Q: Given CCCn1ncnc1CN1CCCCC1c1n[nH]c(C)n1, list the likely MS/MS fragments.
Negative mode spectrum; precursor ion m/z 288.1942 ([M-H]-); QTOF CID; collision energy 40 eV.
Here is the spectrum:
<moz>177.114 108.056 83.061 288.194 165.115 95.048 96.056 122.071 121.064 246.147 150.103 136.087 82.040 163.100 134.072 148.086 81.032 121.055</moz>
<y>1.00 0.48 0.48 0.35 0.33 0.32 0.19 0.14 0.14 0.12 0.11 0.08 0.08 0.06 0.05 0.05 0.04 0.02</y>
CCS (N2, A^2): 181.4
